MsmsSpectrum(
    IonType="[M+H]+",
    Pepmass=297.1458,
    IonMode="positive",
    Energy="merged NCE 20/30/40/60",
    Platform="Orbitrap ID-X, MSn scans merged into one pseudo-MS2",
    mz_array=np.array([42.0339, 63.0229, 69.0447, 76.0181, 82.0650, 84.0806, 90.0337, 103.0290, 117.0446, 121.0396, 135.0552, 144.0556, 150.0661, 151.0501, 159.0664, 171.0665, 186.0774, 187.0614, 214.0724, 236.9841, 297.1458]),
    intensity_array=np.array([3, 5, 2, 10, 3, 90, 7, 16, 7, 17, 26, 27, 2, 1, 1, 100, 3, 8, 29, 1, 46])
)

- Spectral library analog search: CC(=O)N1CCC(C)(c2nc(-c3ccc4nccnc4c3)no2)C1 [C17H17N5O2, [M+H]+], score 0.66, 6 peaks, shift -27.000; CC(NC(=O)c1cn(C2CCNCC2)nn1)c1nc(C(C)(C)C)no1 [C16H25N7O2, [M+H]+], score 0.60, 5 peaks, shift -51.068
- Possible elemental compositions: C15H16N6O (-0.1 ppm), C7H18ClFN10 (-1.1 ppm), C12H25FN2OS2 (-2.4 ppm), C12H17FN6O2 (-4.0 ppm); 17 CHNOPSFCl formulas within 5 ppm
- Which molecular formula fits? C15H16N6O
- Formula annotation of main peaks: 214.0724 C10H8N5O+; 171.0665 C9H7N4+; 144.0556 C8H6N3+; 135.0552 C7H7N2O+; 121.0396 C6H5N2O+; 103.0290 C6H3N2+; 84.0806 C5H10N+; 76.0181 C5H2N+
- Rings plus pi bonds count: 11
- Propose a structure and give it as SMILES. CN1CCCC1c1nc(-c2ccnc(-n3ccnc3)c2)no1
